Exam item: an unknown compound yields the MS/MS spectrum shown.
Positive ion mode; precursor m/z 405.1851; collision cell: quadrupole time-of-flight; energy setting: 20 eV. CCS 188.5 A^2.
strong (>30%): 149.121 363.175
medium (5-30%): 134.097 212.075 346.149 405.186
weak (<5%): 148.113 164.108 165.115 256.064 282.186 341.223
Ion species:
[M+H]+
Peak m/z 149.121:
C10H15N+
Determine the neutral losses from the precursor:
C2H2O (ketene) to 363.175
From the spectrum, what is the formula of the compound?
C21H28N2O4S
Unsaturation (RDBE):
9
Structure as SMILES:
c1(CC)cccc(CC)c1NS(=O)(=O)c1cc(CCNC(C)=O)ccc1OC
Compound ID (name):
N-(2-{3-[(2,6-diethylphenyl)sulfamoyl]-4-methoxyphenyl}ethyl)acetamide
